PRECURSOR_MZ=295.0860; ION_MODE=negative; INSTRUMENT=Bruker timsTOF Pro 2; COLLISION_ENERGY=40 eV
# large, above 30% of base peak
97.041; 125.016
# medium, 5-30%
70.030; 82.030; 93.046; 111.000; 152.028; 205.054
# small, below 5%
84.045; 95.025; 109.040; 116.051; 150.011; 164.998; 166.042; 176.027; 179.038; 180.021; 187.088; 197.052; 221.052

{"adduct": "[M-H]-", "neutral_mass": "296.0928", "precursor_ion": "C14H16ClN2O3-", "fragments": "125.016 C7H6Cl-, 97.041 C4H5N2O-, 70.030 C3H4NO-", "formula": "C14H17ClN2O3", "rdbe": "7", "groups": "carboxylic acid; lactam; tertiary amine; benzene ring; piperazine; aryl chloride", "smiles": "O=C(O)CCN1CCN(Cc2ccc(Cl)cc2)C(=O)C1"}
